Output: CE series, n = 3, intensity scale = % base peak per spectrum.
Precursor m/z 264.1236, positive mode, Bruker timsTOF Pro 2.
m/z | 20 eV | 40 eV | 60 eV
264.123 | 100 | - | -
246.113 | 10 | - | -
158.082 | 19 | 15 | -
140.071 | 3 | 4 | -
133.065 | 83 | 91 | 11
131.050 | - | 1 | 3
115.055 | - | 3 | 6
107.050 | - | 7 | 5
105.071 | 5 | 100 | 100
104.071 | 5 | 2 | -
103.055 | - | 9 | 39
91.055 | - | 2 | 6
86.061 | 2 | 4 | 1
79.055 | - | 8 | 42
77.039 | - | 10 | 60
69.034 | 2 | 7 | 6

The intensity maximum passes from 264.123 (C14H18NO4+) at low energy to 105.071 (C8H9+) at high energy.
{"adduct": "[M+H]+", "fragments": "158.082 C7H12NO3+; 133.065 C9H9O+; 105.071 C8H9+; 103.055 C8H7+; 79.055 C6H7+; 77.039 C6H5+", "formula": "C14H17NO4", "smiles": "O=C(NC1COCC1O)C1CCc2ccccc2O1"}
